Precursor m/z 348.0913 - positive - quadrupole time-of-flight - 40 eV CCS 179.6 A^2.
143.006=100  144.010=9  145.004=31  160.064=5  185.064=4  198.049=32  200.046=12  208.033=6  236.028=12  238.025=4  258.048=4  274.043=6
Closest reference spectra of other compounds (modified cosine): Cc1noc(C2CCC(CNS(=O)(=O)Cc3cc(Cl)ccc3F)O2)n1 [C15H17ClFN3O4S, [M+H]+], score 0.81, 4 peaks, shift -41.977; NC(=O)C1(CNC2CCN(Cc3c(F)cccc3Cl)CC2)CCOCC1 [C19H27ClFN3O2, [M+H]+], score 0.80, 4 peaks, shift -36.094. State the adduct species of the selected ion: [M+H]+. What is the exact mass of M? 347.0837. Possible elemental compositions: C18H13N5OS (-0.2 ppm), C17H15ClFN3O2 (+1.0 ppm), C11H15F5N3O2P (+5.2 ppm); 79 CHNOPSFCl formulas within 10 ppm. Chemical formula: C17H15ClFN3O2. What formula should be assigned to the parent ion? C17H16ClFN3O2+. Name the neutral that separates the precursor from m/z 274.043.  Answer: C2H6N2O. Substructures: amide, benzene ring, pyridine, aryl fluoride, aryl chloride. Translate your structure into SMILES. NC(=O)c1ccc(C(=O)N(Cc2c(F)cccc2Cl)C2CC2)cn1. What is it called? N5-[(2-chloro-6-fluorophenyl)methyl]-N5-cyclopropylpyridine-2,5-dicarboxamide.
